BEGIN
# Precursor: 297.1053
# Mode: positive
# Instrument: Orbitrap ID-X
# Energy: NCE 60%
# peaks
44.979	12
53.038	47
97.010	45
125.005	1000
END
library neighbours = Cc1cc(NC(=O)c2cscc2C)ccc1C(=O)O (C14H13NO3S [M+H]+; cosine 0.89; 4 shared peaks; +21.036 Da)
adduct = [M+H-H2O]+
formula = C17H18N2O2S
precursor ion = C17H17N2OS+
fragments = 125.005 C6H5OS+, 97.010 C5H5S+
smiles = Cc1csc(C(=O)NCC(O)c2cn(C)c3ccccc23)c1
